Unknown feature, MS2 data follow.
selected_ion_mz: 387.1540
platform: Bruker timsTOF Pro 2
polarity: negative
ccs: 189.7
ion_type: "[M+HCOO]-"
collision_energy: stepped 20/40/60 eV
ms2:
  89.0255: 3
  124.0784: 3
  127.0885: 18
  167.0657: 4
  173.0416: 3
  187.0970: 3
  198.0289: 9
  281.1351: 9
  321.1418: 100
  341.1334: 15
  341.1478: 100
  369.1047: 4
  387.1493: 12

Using [M+HCOO]-, the arithmetic 387.1540 - 44.9982 gives 342.1558 Da for M.
formula_candidates=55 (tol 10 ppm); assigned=C17H21F3N2O2; error=+0.8 ppm; rdbe=7
Fragment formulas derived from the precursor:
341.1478 C17H20F3N2O2-, loss of formic acid from the adduct (CH2O2)
321.1418 C17H19F2N2O2-, loss of CH3FO2
127.0885 C6H11N2O-, loss of C12H11F3O3
Product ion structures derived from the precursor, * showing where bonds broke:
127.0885 *N1CCC(C(N)=O)CC1
This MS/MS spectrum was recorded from CC(CC(=O)N1CCC(C(N)=O)CC1)c1ccc(C(F)(F)F)cc1, which has the formula C17H21F3N2O2.
